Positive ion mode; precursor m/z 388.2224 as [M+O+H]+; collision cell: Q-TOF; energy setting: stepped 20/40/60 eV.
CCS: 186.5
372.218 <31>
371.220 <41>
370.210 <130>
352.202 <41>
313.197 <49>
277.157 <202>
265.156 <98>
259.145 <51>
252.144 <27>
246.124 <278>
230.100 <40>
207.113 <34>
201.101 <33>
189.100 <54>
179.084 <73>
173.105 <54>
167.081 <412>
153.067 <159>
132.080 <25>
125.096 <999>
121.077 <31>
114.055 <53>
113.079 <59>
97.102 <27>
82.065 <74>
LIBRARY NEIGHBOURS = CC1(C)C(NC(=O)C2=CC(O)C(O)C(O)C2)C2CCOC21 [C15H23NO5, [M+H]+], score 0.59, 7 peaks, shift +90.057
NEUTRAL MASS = 371.2209
CANDIDATE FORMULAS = C13H33N5O5S (-0.1 ppm), C21H29N3O3 (-1.8 ppm), C18H30FN3O4 (-4.9 ppm); 42 CHNOPSFCl formulas within 10 ppm
FORMULA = C21H29N3O3
FRAGMENTS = 246.124 C13H16N3O2+; 167.081 C8H11N2O2+; 125.096 C8H13O+
SMILES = C=C(C)C1OCCC1CNC(=O)N(C)C1CCCN(c2ccccc2)C1=O
NAME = 1-methyl-1-(2-oxo-1-phenylpiperidin-3-yl)-3-{[2-(prop-1-en-2-yl)oxolan-3-yl]methyl}urea
